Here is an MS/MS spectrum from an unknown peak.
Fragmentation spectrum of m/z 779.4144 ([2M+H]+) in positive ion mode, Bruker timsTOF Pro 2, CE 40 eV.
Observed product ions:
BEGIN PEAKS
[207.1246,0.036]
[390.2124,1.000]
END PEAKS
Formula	C17H26F3N5O2
Smiles	COC1(C(F)(F)F)CCN(C(=O)NC2CCc3nnc(C(C)C)n3C2)CC1
